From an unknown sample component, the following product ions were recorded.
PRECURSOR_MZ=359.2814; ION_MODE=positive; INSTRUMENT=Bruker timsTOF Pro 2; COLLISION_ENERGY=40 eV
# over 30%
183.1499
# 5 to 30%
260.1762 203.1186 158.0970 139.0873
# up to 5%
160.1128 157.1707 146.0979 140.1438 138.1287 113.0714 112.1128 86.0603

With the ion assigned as [M+H]+, the free molecule has mass 359.2814 - 1.0073 = 358.2741.
11 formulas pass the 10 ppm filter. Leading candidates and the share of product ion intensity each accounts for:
C18H35FN4O2 -0.8 ppm, 73%
C19H39N2O2P -2.2 ppm, 73%
C21H34N4O +2.4 ppm, 99%
C20H39ClN2O -2.7 ppm, 69%
C18H38N4OS -7.0 ppm, 72%
Fragment-based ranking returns C21H34N4O; error = +2.4 ppm, RDBE = 7.
Fragment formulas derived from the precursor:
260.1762 C15H22N3O+, loss of C6H13N
203.1186 C12H15N2O+, loss of C9H20N2
183.1499 C10H19N2O+, loss of C11H16N2
160.1128 C11H14N+, loss of C10H21N3O
158.0970 C11H12N+, loss of C10H23N3O
140.1438 C9H18N+, loss of C12H17N3O
139.0873 C7H11N2O+, loss of C14H24N2
Pieces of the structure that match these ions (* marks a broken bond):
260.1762 *CCCNC(=O)NCC1CCN(c2ccccc2)C1
203.1186 *C(=O)NCC1CCN(c2ccccc2)C1
183.1499 *C(=O)NCCCN1CCC(C)CC1
160.1128 *CC1CCN(c2ccccc2)C1
It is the C21H34N4O compound drawn as CC1CCN(CCCNC(=O)NCC2CCN(c3ccccc3)C2)CC1.
